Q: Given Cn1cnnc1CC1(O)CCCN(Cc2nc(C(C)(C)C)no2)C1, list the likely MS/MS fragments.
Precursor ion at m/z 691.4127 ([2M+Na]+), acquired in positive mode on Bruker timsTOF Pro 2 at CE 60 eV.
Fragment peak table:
{120.053; 7 [C4H7N3Na+] / 132.055; 35 [C7H6N3+] / 186.066; 7 / 191.132; 15 / 209.133; 7 / 209.137; 7 / 209.141; 10 [C10H17N4O+] / 231.122; 100 [C10H16N4NaO+] / 260.139; 48}
